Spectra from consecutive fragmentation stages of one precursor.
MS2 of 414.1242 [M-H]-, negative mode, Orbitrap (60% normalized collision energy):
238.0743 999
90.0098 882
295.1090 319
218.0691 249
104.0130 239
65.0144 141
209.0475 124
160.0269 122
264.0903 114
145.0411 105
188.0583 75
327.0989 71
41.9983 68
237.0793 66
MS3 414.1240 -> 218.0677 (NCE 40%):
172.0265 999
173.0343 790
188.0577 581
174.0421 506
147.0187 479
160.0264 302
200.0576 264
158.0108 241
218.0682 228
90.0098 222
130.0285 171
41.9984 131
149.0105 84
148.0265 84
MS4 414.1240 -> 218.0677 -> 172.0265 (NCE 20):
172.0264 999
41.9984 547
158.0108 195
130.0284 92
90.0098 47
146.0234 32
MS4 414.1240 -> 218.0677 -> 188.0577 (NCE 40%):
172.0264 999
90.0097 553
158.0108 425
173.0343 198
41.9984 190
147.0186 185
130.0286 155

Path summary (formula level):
C19H20N5O4S- -(C10H12O2S)-> C9H8N5O2- -(C2H6O)-> C7H2N5O-
C19H20N5O4S- -(C10H12O2S)-> C9H8N5O2- -(CH2O)-> C8H6N5O-
formula: C19H21N5O4S
smiles: N#Cc1c(N2CCOCC2)n[nH]c1NC(=O)c1ccc(S(=O)(=O)CC2CC2)cc1
